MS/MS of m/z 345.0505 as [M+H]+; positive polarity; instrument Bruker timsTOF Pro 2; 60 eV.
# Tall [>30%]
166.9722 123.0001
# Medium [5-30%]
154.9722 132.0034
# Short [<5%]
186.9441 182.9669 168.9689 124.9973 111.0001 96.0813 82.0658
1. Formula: C14H17ClN2O2S2
2. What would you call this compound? 1-[(5-chloro-1-benzothiophen-2-yl)sulfonyl]-2-methylpiperidin-4-amine
3. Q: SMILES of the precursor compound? CC1CC(N)CCN1S(=O)(=O)c1cc2cc(Cl)ccc2s1
